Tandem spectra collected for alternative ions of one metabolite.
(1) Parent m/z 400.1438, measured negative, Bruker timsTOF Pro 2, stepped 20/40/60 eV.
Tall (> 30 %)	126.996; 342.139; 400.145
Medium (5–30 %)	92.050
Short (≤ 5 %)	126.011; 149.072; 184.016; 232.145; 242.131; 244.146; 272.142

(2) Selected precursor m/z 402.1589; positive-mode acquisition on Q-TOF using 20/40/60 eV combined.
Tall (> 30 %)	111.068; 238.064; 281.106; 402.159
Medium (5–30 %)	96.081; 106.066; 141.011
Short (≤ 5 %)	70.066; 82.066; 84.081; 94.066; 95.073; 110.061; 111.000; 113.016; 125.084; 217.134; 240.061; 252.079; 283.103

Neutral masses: 401.1511 from 400.1438 as [M-H]-, 401.1516 from 402.1589 as [M+H]+.
Formula	C21H24ClN3O3
Fragments	from the [M-H]- precursor, 342.139 C19H21ClN3O-; 244.146 C14H18N3O-; 184.016 C8H7ClNO2-; 126.996 C6H4ClO-; 92.050 C6H6N-
Smiles	O=C(CN1CCC(NC(=O)COc2ccc(Cl)cc2)CC1)Nc1ccccc1
